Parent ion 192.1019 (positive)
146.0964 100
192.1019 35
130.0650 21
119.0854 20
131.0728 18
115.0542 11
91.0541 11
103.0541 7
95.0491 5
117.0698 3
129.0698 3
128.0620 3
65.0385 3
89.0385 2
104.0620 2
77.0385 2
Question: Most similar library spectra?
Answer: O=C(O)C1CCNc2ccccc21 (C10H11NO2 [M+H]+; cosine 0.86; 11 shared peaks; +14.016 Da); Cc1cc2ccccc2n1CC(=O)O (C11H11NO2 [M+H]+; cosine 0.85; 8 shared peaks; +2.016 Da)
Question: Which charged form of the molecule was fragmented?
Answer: [M+H]+
Question: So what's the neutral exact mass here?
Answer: 191.0946
Question: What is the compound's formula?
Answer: C11H13NO2
Question: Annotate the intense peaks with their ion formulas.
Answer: 146.0964 C10H12N+; 130.0650 C9H8N+; 119.0854 C9H11+
Question: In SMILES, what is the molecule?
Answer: c1(C)cccc2c1CCNC2C(=O)O
Question: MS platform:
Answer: Orbitrap ID-X, MSn scans merged into one pseudo-MS2
Question: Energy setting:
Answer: stepped or merged NCE 15/20/30/40/60
